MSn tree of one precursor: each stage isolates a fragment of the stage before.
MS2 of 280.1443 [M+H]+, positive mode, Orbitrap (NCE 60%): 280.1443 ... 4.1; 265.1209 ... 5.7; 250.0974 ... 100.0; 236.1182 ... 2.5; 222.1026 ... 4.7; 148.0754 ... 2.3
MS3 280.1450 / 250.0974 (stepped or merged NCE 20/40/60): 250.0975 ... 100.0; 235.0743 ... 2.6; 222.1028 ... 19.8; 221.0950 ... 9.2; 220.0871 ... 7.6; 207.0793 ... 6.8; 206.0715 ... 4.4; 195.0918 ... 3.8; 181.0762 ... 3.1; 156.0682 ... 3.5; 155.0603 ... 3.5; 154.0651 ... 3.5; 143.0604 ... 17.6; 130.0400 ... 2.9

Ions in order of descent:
C17H18N3O+, minus C2H6 gives C15H12N3O+
formula	C17H17N3O
class	Organonitrogen compounds / Amines
smiles	COc1ccc(N(C)c2nc(C)nc3ccccc23)cc1
name	Verubulin
